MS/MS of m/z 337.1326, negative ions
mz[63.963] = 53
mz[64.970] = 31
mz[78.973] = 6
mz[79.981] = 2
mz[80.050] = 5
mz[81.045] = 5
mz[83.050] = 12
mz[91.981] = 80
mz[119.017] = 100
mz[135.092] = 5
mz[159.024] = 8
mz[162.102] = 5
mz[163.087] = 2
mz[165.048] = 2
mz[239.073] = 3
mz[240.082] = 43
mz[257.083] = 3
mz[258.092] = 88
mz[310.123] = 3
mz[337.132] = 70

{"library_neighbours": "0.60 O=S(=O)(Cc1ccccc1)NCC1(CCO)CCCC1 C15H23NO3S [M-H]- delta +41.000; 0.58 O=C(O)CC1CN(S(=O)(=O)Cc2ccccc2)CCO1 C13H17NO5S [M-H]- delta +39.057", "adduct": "[M-H]-", "candidate_formulas": "C10H23ClN8OS (-1.6 ppm), C15H22N4O3S (-4.1 ppm), C10H20ClFN8O2 (+5.0 ppm); 53 CHNOPSFCl formulas within 10 ppm", "formula": "C15H22N4O3S", "fragments": "258.092 C10H16N3O3S-; 240.082 C10H14N3O2S-; 119.017 C4H7O2S-; 91.981 CH2NO2S-; 63.963 O2S-", "groups": "nitrile, sulfonamide, pyrazole", "smiles": "n1(C)nccc1C1OCCCC1CNS(=O)(=O)CC1(C#N)CC1", "instrument": "Bruker timsTOF Pro 2", "collision_energy": "40 eV", "ccs": "179.3"}
